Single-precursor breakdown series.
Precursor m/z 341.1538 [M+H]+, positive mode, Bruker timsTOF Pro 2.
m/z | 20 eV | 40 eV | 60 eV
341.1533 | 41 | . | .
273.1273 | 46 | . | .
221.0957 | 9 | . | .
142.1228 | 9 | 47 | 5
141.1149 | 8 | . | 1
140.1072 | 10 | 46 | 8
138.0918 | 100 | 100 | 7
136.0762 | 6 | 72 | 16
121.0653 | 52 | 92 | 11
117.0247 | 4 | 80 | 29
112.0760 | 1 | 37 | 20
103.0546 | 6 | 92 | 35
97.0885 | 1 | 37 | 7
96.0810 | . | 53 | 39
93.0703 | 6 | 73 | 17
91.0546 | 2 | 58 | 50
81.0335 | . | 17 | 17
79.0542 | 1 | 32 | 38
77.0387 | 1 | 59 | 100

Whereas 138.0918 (C8H12NO+) is the most intense fragment under gentle conditions, 77.0387 (C6H5+) prevails under harsh ones.
fragments	273.1273 C12H21N2O3S+, 142.1228 C8H16NO+, 140.1072 C8H14NO+, 138.0918 C8H12NO+, 136.0762 C8H10NO+, 121.0653 C8H9O+, 117.0247 C4H7NOS+, 112.0760 C6H10NO+
formula	C16H24N2O4S
smiles	C1CCN(S(=O)(=O)N2CCCC2c2ccco2)C2CCCC2O1
